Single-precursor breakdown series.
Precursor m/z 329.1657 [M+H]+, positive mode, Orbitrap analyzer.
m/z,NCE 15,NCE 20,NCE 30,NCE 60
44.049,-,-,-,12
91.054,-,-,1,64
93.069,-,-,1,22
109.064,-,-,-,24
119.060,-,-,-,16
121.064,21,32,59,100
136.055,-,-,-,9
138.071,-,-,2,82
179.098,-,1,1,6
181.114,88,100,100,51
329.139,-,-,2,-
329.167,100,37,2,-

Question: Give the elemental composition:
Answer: C19H21FN2O2
Question: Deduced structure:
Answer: COc1ccccc1CC(=O)N1CCN(c2ccc(F)cc2)CC1
